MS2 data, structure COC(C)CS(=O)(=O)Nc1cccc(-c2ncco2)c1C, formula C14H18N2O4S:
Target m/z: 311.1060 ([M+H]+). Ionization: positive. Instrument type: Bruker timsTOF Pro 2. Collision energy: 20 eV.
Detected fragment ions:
137.0272	3	C4H9O3S+
173.0713	7	C10H9N2O+
174.0794	100	C10H10N2O+
215.1184	26
237.0333	9	C10H9N2O3S+
279.0802	20	C13H15N2O3S+
311.1063	19	C14H19N2O4S+
Collision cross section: 172.2
